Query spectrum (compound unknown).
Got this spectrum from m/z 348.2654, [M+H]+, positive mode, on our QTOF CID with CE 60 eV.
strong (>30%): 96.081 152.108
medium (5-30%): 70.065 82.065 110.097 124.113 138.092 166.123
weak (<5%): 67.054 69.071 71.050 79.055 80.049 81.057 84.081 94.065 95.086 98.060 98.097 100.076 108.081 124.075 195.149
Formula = C20H33N3O2
Smiles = CC(C1CC1)N(C(=O)CN1CCC(N2CCCCC2=O)CC1)C1CC1
